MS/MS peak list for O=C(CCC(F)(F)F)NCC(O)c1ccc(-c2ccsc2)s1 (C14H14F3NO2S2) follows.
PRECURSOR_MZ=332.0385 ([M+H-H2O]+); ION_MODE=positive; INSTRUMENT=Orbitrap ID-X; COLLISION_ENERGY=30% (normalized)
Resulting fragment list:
mass	I(rel)
125.021	7.1
147.026	2.1
174.037	2.9
175.045	3.4
181.014	5.7
190.998	19.2
207.017	5.3
208.025	100.0
